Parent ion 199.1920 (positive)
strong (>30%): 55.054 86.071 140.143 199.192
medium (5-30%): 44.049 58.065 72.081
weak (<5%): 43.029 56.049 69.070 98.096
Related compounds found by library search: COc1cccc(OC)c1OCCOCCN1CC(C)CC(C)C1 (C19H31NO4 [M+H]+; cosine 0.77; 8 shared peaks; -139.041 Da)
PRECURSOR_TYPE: [M+H]+
Possible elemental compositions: C10H22N4 (+1.4 ppm)
Give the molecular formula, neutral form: C10H22N4
Parent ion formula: C10H23N4+
Annotated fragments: 140.143 C9H18N+; 86.071 C3H8N3+; 72.081 C4H10N+; 58.065 C3H8N+; 56.049 C3H6N+; 55.054 C4H7+; 44.049 C2H6N+
Chemical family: Guanidines
Which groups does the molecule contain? tertiary amine, guanidine, long alkyl chain
Candidate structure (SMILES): NC(N)=NCCN1CCCCCCC1
Library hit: guanethidine sulfate
Which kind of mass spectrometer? Orbitrap ID-X
Which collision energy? NCE 20/30/60 merged
